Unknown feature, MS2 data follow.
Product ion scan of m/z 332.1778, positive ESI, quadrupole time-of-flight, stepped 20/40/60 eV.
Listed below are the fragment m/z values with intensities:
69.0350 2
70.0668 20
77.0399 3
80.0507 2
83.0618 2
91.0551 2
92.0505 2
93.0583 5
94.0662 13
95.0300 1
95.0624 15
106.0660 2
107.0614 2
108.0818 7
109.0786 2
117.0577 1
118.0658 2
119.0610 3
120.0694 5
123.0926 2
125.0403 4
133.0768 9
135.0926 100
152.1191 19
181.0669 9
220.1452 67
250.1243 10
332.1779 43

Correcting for [M+H]+, the parent compound comes out at 332.1778 - 1.0073 = 331.1705 Da.
Within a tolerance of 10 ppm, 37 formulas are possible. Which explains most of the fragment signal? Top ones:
C9H24F2N7O2P +2.4 ppm, 99%
C8H23F2N9OS -2.7 ppm, 99%
C18H22FN3O2 +2.8 ppm, 100%
C8H20F3N9O2 +4.0 ppm, 99%
Top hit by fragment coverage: C18H22FN3O2 [+2.8 ppm, RDBE 9]
Fragment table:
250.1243 C14H17FNO2+, loss of C4H6N2
181.0669 C10H10FO2+, loss of C8H13N3
125.0403 C7H6FO+, loss of C11H17N3O
70.0668 C4H8N+, loss of C14H15FN2O2; pyrrolinium (proline/pyrrolidine immonium)
Structural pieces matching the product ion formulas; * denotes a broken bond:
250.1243 *C1CCCN1C(=O)CCCOc1cccc(F)c1
181.0669 *C(=O)CCCOc1cccc(F)c1
125.0403 *COc1cccc(F)c1
70.0668 *C1CCCN1*
Spectrum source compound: Cn1cc(C2CCCN2C(=O)CCCOc2cccc(F)c2)cn1, C18H22FN3O2.
Isomers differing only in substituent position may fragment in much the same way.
